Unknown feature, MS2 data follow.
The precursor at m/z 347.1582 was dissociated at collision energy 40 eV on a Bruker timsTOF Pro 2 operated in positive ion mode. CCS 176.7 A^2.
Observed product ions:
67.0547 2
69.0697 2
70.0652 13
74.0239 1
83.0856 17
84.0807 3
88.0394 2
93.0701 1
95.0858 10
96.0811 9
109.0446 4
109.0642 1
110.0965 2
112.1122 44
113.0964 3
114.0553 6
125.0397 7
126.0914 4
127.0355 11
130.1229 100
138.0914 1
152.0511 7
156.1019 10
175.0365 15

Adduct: [M+H]+
Formula: C16H21F3N2O3
Smiles: CC1(CO)CCN(C(=O)NCc2c(F)cccc2OC(F)F)CC1
Name: N-{[2-(difluoromethoxy)-6-fluorophenyl]methyl}-4-(hydroxymethyl)-4-methylpiperidine-1-carboxamide
